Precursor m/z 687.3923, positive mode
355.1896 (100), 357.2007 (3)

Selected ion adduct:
[2M+Na]+
Which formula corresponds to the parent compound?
C18H25FN4O
MS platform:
Bruker timsTOF Pro 2
Which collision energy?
20/40/60 eV combined
Collision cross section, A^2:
250.9
